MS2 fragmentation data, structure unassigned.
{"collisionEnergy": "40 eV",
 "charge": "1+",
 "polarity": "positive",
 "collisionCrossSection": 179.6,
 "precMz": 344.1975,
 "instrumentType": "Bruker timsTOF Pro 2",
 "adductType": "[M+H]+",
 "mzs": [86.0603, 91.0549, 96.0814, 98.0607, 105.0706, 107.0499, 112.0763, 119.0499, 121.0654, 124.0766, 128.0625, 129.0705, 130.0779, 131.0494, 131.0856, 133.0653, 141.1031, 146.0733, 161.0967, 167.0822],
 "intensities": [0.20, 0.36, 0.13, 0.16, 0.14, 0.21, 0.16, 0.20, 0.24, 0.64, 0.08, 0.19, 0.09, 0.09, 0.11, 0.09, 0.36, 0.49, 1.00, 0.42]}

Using [M+H]+, the arithmetic 344.1975 - 1.0073 gives 343.1902 Da for M.
Formula: C19H25N3O3, +1.8 ppm, RDBE 9 (one of 40 candidates at 10 ppm).
What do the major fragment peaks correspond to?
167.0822 C8H11N2O2+, loss of C11H15NO
161.0967 C11H13O+, loss of C8H13N3O2
146.0733 C8H8N3+, loss of C11H18O3
141.1031 C7H13N2O+, loss of C12H13NO2
124.0766 C7H10NO+, loss of C12H16N2O2
121.0654 C8H9O+, loss of C11H17N3O2
91.0549 C7H7+, loss of C12H19N3O3; benzyl/tropylium
Each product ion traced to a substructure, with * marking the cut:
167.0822 *C(=O)N1CC(N2CCCC2=O)C1
161.0967 *CC1CC1c1cccc(OC)c1
141.1031 *N1CC(N2CCCC2=O)C1
124.0766 *CC(C*)N1CCCC1=O
Compound: rac-N-{[(1R,2R)-2-(3-methoxyphenyl)cyclopropyl]methyl}-3-(2-oxopyrrolidin-1-yl)azetidine-1-carboxamide. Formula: C19H25N3O3. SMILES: COc1cccc(C2CC2CNC(=O)N2CC(N3CCCC3=O)C2)c1.
Note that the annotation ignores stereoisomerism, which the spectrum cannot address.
